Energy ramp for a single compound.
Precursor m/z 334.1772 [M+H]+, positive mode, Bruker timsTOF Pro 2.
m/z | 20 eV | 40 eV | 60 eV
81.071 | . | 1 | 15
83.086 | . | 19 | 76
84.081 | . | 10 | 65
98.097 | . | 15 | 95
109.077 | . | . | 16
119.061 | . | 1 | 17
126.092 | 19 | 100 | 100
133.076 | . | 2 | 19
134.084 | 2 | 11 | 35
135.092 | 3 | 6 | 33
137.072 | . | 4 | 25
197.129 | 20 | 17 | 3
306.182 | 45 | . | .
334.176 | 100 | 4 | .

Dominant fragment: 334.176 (C17H24N3O4+) at low energy, 126.092 (C7H12NO+) at high energy.
Question: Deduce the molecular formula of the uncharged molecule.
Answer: C17H23N3O4
Question: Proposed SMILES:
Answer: Cc1ccc(N2CCN(C(=O)C(=O)N3CCCC(C)C3)CC2=O)o1
